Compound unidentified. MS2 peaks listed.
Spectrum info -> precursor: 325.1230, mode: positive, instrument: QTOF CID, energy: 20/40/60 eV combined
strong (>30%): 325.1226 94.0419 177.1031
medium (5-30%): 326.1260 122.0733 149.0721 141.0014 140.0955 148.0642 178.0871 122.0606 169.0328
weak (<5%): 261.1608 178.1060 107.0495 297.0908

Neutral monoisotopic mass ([M+H]+): 325.1230 - 1.0073 = 324.1157 Da
Mass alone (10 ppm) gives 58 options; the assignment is C15H20N2O4S, error +4.2 ppm, RDBE 7.
Can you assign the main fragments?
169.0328 C8H9O2S+, loss of C7H12N2O2
141.0014 C6H5O2S+, loss of C9H16N2O2
140.0955 C7H12N2O+, loss of C8H9O3S
122.0733 C8H10O+, loss of C7H11N2O3S
122.0606 C7H8NO+, loss of C8H13NO3S
107.0495 C7H7O+, loss of C8H14N2O3S
94.0419 C6H6O+, loss of C9H15N2O3S
Fragment-to-structure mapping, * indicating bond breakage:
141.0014 *c1ccc(S(*)(=O)=O)cc1
140.0955 *Cc1noc(C(C)(C)C)n1
122.0733 *c1ccc(OCC)cc1
107.0495 *COc1ccc(*)cc1
Taken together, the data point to CCOc1ccc(S(=O)(=O)Cc2noc(C(C)(C)C)n2)cc1 (C15H20N2O4S).
